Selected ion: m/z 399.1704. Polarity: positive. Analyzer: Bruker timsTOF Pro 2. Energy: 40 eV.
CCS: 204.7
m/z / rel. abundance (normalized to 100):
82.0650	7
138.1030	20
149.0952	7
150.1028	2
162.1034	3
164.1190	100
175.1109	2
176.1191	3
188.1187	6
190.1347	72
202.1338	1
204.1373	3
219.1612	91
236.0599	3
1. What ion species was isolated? [M+H]+
2. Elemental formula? C20H23ClN6O
3. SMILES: CC(C)c1ccnc(N2CCN(Cc3nc4ccc(Cl)cc4c(=O)[nH]3)CC2)n1
4. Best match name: 6-chloro-2-({4-[4-(propan-2-yl)pyrimidin-2-yl]piperazin-1-yl}methyl)-3,4-dihydroquinazolin-4-one
